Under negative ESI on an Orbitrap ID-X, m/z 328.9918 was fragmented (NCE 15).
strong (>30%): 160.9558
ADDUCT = [M-H]-
CANDIDATE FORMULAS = C10H5F6N2O2P (-0.6 ppm), C10H8FN4O4PS (+0.9 ppm), C13H12Cl2N2O2S (-1.8 ppm), C9H13ClFN2O4PS (-4.7 ppm); 53 CHNOPSFCl formulas within 5 ppm
FORMULA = C13H12Cl2N2O2S
GROUPS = amide; benzene ring; thiazole; aryl chloride
SMILES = O=C(CCCOc1ccc(Cl)cc1Cl)Nc1nccs1
